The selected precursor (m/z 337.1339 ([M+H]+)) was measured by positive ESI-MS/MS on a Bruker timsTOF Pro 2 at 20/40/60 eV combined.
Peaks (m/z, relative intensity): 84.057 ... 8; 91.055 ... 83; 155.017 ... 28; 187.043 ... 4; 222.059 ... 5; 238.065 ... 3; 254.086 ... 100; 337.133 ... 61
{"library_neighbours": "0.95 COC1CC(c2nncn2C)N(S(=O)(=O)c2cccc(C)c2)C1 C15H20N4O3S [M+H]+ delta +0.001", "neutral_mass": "336.1256", "formula": "C15H20N4O3S", "precursor_ion": "C15H21N4O3S+", "fragments": "254.086 C12H16NO3S+; 222.059 C11H12NO2S+; 155.017 C7H7O2S+; 91.055 C7H7+; 84.057 C3H6N3+", "smiles": "COC1CC(c2nncn2C)N(S(=O)(=O)c2ccc(C)cc2)C1"}
